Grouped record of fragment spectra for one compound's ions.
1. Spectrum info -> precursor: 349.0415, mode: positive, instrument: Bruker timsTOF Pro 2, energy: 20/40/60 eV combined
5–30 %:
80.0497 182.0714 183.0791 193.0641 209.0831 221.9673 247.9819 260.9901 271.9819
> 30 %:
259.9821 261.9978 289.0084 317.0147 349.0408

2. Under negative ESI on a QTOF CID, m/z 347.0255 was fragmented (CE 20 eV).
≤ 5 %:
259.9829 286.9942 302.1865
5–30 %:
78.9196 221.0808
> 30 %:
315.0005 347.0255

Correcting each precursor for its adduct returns 348.0342 from 349.0415 as [M+H]+, 348.0328 from 347.0255 as [M-H]-.
Formula: C13H13BrN6O
Fragments: from the [M+H]+ precursor, 317.0147 C12H10BrN6+; 261.9978 C11H9BrN3+; 259.9821 C11H7BrN3+; 247.9819 C10H7BrN3+; 80.0497 C5H6N+
Smiles: C(#N)c1cc(Br)cnc1N1CC(OC)C(c2c[nH]nn2)C1
